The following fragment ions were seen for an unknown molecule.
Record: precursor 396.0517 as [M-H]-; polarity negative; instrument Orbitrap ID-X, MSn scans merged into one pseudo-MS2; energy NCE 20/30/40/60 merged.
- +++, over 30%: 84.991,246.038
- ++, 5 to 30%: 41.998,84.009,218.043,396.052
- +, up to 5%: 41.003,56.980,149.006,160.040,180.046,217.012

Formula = C18H14F3NO4S
Groups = amide; alcohol; benzene ring; furan; thiophene; trifluoromethyl
Smiles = C(F)(F)(F)Oc1ccc(C(=O)NCC(O)c2ccc(-c3cccs3)o2)cc1
